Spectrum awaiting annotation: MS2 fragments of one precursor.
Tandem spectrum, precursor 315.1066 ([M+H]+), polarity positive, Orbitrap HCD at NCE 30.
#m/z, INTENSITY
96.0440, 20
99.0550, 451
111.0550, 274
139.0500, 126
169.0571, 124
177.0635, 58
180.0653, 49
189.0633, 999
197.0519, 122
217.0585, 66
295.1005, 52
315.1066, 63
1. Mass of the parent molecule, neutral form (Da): 314.0991
2. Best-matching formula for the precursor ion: C13H14F3N4O2+
3. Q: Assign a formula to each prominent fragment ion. 217.0585 C9H8F3N2O+; 197.0519 C9H7F2N2O+; 189.0633 C8H8F3N2+; 177.0635 C7H8F3N2+; 169.0571 C8H7F2N2+; 139.0500 C6H7N2O2+; 111.0550 C5H7N2O+; 99.0550 C4H7N2O+
4. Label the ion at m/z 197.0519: C9H7F2N2O+
5. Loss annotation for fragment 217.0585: C4H6N2O
6. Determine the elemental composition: C13H13F3N4O2
7. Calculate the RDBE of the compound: 8
8. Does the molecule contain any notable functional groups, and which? amide, pyrazole, trifluoromethyl
9. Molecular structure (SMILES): Cc1cc(NC(=O)Cn2nc(C(F)(F)F)cc2C2CC2)no1
